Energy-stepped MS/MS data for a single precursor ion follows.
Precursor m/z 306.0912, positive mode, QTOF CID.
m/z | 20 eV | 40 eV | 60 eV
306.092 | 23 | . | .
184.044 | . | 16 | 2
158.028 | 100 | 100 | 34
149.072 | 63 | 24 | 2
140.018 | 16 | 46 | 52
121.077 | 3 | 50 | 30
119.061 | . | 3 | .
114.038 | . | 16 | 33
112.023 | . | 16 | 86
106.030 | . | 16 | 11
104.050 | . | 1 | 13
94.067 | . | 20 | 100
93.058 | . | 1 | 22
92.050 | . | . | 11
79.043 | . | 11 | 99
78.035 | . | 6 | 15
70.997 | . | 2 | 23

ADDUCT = [M+H]+
FORMULA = C14H15N3O3S
SMILES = Cc1nc(C)c(C(=O)OCCNC(=O)c2ccncc2)s1
